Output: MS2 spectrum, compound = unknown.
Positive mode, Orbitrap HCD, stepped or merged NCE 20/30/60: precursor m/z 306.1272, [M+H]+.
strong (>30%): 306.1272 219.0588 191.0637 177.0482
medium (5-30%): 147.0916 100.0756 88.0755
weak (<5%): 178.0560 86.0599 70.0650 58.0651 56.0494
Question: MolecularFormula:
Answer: C15H19N3O2S
Question: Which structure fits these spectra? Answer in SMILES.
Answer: Cc1ccc2[nH]c(SCC(=O)N3CCOCC3)nc2c1C
Question: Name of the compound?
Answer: 2-(4,5-Dimethyl-1H-benzoimidazol-2-ylsulfanyl)-1-morpholin-4-yl-ethanone
